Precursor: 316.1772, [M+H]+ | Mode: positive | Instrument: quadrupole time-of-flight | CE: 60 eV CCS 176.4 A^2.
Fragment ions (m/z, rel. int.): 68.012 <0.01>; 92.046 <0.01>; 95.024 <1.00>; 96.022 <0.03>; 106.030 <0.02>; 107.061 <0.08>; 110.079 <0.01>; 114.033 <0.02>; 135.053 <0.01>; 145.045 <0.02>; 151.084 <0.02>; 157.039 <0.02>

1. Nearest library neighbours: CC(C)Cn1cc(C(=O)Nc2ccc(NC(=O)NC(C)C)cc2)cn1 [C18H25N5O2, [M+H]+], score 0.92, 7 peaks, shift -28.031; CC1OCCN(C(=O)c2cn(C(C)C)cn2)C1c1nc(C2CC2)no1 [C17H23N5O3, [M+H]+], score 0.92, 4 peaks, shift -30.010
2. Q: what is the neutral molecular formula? C16H21N5O2
3. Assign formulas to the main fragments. 107.061 C6H7N2+; 95.024 C4H3N2O+
4. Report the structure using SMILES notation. CNC(=O)Nc1ccc(NC(=O)c2cnn(CC(C)C)c2)cc1
5. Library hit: N-{4-[(methylcarbamoyl)amino]phenyl}-1-(2-methylpropyl)-1H-pyrazole-4-carboxamide
